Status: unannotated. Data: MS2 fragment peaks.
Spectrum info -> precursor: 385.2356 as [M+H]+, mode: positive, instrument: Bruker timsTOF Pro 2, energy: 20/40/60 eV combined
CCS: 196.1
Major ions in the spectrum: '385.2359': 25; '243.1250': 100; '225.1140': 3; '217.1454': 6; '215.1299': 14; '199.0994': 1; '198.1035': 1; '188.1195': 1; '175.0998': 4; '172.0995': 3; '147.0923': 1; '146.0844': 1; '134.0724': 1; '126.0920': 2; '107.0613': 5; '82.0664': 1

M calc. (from [M+H]+): 385.2356 - 1.0073 = 384.2283 Da
Even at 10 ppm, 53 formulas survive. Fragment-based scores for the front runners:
C11H30FN10O2P +2.2 ppm, 98%
C20H28N6O2 +2.5 ppm, 100%
C19H32N2O6 +6.0 ppm, 96%
Fragment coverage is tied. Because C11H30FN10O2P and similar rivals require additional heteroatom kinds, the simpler C20H28N6O2 is chosen (+2.5 ppm; RDBE 10).
Here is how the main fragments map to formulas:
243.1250 C13H15N4O+, loss of C7H14N2O
217.1454 C12H17N4+, loss of C8H12N2O2
215.1299 C12H15N4+, loss of C8H14N2O2
175.0998 C9H11N4+, loss of C11H18N2O2
107.0613 C6H7N2+, loss of C14H22N4O2
Pieces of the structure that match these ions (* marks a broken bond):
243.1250 *C(=O)c1cn(-c2nc(C)cc(C)n2)nc1C(C)C
217.1454 *c1cn(-c2nc(C)cc(C)n2)nc1C(C)C
215.1299 *c1cn(-c2nc(C)cc(C)n2)nc1C(C)C
175.0998 *c1cn(-c2nc(C)cc(C)n2)nc1*
The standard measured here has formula C20H28N6O2 and structure Cc1cc(C)nc(-n2cc(C(=O)N3CCCC(CC(N)=O)C3)c(C(C)C)n2)n1.
